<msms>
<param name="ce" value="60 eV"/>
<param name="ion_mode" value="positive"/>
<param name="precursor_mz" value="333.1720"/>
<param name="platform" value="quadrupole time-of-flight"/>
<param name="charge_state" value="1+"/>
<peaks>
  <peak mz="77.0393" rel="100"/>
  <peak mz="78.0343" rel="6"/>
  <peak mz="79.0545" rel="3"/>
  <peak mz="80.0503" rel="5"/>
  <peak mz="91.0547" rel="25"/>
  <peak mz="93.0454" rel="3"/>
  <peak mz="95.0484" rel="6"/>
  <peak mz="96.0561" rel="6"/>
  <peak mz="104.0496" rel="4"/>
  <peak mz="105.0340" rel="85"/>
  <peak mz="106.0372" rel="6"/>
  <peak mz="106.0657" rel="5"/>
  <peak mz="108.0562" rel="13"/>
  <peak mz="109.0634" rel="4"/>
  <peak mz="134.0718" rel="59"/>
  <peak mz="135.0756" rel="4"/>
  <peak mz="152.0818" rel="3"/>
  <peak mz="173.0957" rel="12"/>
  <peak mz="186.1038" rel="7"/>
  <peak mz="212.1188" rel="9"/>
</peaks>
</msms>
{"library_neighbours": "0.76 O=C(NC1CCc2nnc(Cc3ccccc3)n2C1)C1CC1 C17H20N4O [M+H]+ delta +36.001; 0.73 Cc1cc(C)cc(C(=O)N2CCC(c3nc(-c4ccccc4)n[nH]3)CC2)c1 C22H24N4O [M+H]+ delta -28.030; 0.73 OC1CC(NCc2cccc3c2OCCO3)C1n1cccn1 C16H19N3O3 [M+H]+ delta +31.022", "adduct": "[M+H]+", "neutral_mass": "332.1637", "candidate_formulas": "C12H22ClFN8 (+2.2 ppm), C20H20N4O (+3.0 ppm), C12H24F4N4S (-3.2 ppm), C16H26ClFN2O2 (-5.9 ppm), C10H26FN4O5P (+6.7 ppm); 40 CHNOPSFCl formulas within 10 ppm", "formula": "C20H20N4O", "fragments": "212.1188 C13H14N3+, 186.1038 C11H12N3+, 134.0718 C7H8N3+, 108.0562 C5H6N3+, 105.0340 C7H5O+, 96.0561 C4H6N3+, 91.0547 C7H7+, 77.0393 C6H5+", "diagnostic_ions": "105.0340 = benzoyl, 91.0547 = benzyl/tropylium, 77.0393 = phenyl", "groups": "amide, benzene ring", "name": "N-{3-benzyl-5H,6H,7H,8H-[1,2,4]triazolo[4,3-a]pyridin-6-yl}benzamide", "smiles": "O=C(NC1CCc2nnc(Cc3ccccc3)n2C1)c1ccccc1"}
